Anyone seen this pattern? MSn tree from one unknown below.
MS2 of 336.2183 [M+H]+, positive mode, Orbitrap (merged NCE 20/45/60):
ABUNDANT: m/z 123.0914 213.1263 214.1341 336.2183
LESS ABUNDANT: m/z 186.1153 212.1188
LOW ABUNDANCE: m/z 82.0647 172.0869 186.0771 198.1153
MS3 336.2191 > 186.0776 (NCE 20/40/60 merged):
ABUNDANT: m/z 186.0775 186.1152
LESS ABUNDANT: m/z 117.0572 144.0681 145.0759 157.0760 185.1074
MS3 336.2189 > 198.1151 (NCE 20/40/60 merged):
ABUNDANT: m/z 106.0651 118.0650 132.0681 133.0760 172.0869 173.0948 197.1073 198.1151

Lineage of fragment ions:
C20H26N5+ -(C7H12N3)-> C13H14N2+
- Write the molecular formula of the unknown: C20H25N5
- Proposed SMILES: Cc1cc(C(C)Nc2ccc(-c3cn4c(n3)CCCC4)cc2)nn1C
